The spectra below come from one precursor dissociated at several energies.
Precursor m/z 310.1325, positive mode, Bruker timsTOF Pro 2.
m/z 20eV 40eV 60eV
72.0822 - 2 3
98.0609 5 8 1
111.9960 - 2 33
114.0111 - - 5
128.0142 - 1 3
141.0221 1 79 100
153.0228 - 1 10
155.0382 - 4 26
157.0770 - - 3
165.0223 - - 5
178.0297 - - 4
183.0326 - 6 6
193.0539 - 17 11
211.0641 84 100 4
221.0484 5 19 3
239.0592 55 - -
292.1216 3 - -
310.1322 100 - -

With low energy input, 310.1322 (C15H21ClN3O2+) is the prominent product ion; with high energy input, 141.0221 (C6H6ClN2+) is.
Question: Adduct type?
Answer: [M+H]+
Question: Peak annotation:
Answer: 239.0592 C11H12ClN2O2+, 221.0484 C11H10ClN2O+, 211.0641 C10H12ClN2O+, 193.0539 C10H10ClN2+, 155.0382 C7H8ClN2+, 153.0228 C7H6ClN2+, 141.0221 C6H6ClN2+, 111.9960 C5H3ClN+
Question: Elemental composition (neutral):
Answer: C15H20ClN3O2
Question: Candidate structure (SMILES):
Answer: O=C(N1CCCC1)C1(O)CCCN(c2ccc(Cl)cn2)C1
Question: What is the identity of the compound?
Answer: 1-(5-chloropyridin-2-yl)-3-(pyrrolidine-1-carbonyl)piperidin-3-ol
